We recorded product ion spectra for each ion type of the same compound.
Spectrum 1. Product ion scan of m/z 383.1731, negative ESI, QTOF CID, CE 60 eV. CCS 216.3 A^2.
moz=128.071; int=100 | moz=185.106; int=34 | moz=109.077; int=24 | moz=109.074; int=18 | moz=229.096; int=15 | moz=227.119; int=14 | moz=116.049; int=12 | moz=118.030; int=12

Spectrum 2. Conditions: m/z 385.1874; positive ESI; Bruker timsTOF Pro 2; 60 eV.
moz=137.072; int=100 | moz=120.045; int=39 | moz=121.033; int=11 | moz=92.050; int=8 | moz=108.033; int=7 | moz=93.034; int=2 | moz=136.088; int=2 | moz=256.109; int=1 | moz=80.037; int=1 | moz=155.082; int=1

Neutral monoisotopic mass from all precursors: 384.1804 from 383.1731 as [M-H]-, 384.1801 from 385.1874 as [M+H]+.
1. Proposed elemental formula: C20H24N4O4
2. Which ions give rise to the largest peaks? from the [M+H]+ precursor, 137.072 C7H9N2O+, 120.045 C7H6NO+, 108.033 C5H4N2O+, 92.050 C6H6N+
3. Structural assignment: c1cc(NC(=O)c2cc(CCC)n[nH]2)ccc1C(=O)N1CCC(C(=O)O)CC1
